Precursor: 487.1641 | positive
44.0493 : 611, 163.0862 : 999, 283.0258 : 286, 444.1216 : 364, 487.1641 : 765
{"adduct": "[M+H]+", "candidate_formulas": "C26H23ClN6O2 (-0.6 ppm), C23H29ClF2N2O3S (+2.6 ppm), C14H26ClF2N10O3P (-3.2 ppm), C12H27F4N8O4PS (+3.8 ppm), C15H30F3N2O10P (-4.5 ppm); 196 CHNOPSFCl formulas within 5 ppm", "formula": "C26H23ClN6O2", "fragments": "444.1216 C24H19ClN5O2+; 44.0493 C2H6N+", "smiles": "O=C(Nc1ccc(C2=NCCN2)cc1)c1ccc(C(=O)Nc2ccc(C3=NCCN3)cc2)c(Cl)c1", "name": "Wander", "instrument": "Orbitrap ID-X", "collision_energy": "stepped or merged NCE 20/45/60"}
